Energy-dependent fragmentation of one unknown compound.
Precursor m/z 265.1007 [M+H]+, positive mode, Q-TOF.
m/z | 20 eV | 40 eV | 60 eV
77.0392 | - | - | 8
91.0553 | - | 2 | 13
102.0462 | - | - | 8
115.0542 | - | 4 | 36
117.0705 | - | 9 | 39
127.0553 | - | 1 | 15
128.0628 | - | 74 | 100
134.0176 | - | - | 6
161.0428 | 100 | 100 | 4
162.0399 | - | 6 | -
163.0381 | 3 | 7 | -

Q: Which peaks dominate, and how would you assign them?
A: 161.0428 C10H9S+
Q: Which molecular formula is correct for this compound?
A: C13H16N2O2S
Q: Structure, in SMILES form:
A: CC(NC(=O)NCCO)c1csc2ccccc12
